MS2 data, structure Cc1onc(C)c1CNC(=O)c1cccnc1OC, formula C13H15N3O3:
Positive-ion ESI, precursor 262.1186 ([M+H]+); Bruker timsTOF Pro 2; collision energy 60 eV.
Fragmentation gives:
68.050 | 17 C4H6N+
78.034 | 100 C5H4N+
80.050 | 22 C5H6N+
82.066 | 4 C5H8N+
93.022 | 5 C5H3NO+
103.030 | 2 C6H3N2+
106.029 | 10 C6H4NO+
108.045 | 21 C6H6NO+
136.040 | 29 C7H6NO2+
